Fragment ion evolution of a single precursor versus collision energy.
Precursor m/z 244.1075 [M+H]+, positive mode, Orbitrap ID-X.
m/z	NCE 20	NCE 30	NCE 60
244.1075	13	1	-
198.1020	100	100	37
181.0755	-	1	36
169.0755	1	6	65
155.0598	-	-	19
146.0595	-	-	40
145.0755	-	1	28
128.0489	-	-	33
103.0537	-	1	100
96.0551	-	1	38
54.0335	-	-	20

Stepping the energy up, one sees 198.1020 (C12H12N3+) lose its lead to 103.0537 (C8H7+).
{"fragments": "198.1020 C12H12N3+, 181.0755 C12H9N2+, 146.0595 C9H8NO+, 128.0489 C9H6N+, 103.0537 C8H7+, 96.0551 C4H6N3+, 54.0335 C3H4N+", "formula": "C13H13N3O2", "smiles": "c1cccc(CC(Nc2ncccn2)C(=O)O)c1"}
